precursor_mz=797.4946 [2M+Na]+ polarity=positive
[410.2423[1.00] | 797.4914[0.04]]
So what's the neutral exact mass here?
387.2522
Deduce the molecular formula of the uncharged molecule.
C22H33N3O3
Which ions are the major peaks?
410.2423 C22H33N3NaO3+
Instrument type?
Bruker timsTOF Pro 2
CE:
20 eV
Collision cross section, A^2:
291.2
